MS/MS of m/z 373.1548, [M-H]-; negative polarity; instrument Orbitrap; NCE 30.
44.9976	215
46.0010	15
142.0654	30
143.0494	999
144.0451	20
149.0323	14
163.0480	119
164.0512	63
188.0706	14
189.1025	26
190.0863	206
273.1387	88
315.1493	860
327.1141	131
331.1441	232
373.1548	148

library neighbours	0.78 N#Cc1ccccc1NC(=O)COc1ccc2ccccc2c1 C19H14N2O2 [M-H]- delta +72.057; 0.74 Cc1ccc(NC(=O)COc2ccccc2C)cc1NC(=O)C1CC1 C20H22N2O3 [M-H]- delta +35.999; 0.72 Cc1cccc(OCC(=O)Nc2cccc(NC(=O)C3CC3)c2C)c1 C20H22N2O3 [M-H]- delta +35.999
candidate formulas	C14H32FN2O2PS2 (-1.6 ppm), C23H22N2O3 (-2.6 ppm), C14H30O9S (+2.7 ppm), C15H29ClF2N2O2S (+3.9 ppm), C12H27FN4O6S (-3.9 ppm); 43 CHNOPSFCl formulas within 5 ppm
formula	C23H22N2O3
fragments	331.1441 C21H19N2O2-; 327.1141 C21H15N2O2-; 315.1493 C21H19N2O-; 273.1387 C19H17N2-; 190.0863 C11H12NO2-; 143.0494 C10H7O-; 142.0654 C10H8N-
neutral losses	C2H2O (ketene) to 331.1441
groups	amide, benzene ring
smiles	N1(C(C)=O)CCCc2ccc(NC(=O)COc3ccc4ccccc4c3)cc21
